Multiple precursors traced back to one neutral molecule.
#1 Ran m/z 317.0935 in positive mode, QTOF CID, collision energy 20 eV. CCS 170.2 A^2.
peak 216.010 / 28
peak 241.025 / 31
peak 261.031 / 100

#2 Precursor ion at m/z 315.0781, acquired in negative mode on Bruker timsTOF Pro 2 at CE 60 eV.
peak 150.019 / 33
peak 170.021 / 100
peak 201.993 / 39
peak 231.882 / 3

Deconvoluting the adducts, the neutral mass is 316.0862 from 317.0935 as [M+H]+; 316.0854 from 315.0781 as [M-H]-.
Formula	C14H15F3N2OS
Fragments	from the [M+H]+ precursor, 261.031 C10H8F3N2OS+; 241.025 C10H7F2N2OS+; 216.010 C9H5F3NS+
Smiles	c1(SCC(=O)NC(C)(C)C)ccc(C#N)c(C(F)(F)F)c1
Name	N-tert-butyl-2-{[4-cyano-3-(trifluoromethyl)phenyl]sulfanyl}acetamide
